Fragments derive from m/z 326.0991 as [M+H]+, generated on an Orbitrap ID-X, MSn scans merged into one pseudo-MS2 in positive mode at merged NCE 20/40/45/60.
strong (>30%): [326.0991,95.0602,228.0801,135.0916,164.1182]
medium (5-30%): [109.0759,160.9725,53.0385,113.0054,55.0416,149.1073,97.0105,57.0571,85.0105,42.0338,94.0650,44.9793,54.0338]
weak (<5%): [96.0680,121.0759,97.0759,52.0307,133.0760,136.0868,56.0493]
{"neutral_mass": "325.0919", "candidate_formulas": "C14H19N3O2S2 (-0.1 ppm), C8H16ClF4N5O2 (-3.2 ppm), C8H17Cl2N9O (-4.6 ppm), C9H19F3NO6P (+5.0 ppm); 32 CHNOPSFCl formulas within 5 ppm", "formula": "C14H19N3O2S2", "fragments": "228.0801 C9H14N3O2S+; 135.0916 C8H11N2+; 95.0602 C5H7N2+", "smiles": "Cc1ccc(S(=O)(=O)N2CCCC(c3ccn(C)n3)C2)s1"}
